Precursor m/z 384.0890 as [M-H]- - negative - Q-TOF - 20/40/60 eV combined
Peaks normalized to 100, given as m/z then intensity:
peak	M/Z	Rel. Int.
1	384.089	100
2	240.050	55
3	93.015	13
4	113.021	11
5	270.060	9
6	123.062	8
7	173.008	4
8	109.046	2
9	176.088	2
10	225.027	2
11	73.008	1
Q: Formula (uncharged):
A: C18H18F3NO3S
Q: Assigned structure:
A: Cc1cc(S(=O)(=O)NC2(c3ccc(F)cc3F)CCOCC2)ccc1F
Q: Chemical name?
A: N-[4-(2,4-difluorophenyl)oxan-4-yl]-4-fluoro-3-methylbenzene-1-sulfonamide
